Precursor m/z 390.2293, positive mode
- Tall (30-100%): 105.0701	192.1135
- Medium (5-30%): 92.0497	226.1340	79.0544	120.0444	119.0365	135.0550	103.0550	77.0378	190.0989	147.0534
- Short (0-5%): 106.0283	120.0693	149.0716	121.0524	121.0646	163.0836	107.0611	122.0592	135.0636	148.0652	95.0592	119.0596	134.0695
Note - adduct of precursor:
[M+H]+
Neutral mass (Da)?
389.2216
Deduce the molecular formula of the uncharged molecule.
C23H27N5O
Functional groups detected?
amide; tertiary amine; benzene ring; pyridine; imidazole
2D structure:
C(Cc1ccccc1)n1cnc2c1CCN(C(=O)c1ccc(CN(C)C)nc1)C2
MS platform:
Bruker timsTOF Pro 2
Which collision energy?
60 eV
CCS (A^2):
205.6
